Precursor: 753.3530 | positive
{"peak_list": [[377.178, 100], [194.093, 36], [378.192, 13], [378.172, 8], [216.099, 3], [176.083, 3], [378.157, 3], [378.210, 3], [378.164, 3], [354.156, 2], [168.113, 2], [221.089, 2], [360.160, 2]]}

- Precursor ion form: [2M+H]+
- Neutral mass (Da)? 376.1722
- Formula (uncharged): C16H23F3N4O3
- Which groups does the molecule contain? urea; pyrazole; trifluoromethyl
- Connectivity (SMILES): Cn1nc(C2CCCO2)cc1NC(=O)NC(CC1CCCO1)C(F)(F)F
- MS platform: Bruker timsTOF Pro 2
- Which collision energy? stepped 20/40/60 eV
- CCS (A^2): 258.3
